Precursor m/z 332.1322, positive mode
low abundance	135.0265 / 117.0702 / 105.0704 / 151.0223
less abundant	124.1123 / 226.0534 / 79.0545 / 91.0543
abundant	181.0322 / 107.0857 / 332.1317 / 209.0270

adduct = [M+H-H2O]+
formula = C18H23NO4S
fragments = 209.0270 C10H9O3S+, 181.0322 C9H9O2S+, 107.0857 C8H11+
diagnostic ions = 91.0543 = benzyl/tropylium
smiles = O=C(NCC1(C2(O)CCC2)CC1)C1CCS(=O)(=O)c2ccccc21
instrument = Bruker timsTOF Pro 2
collision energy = 20 eV
ccs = 173.3
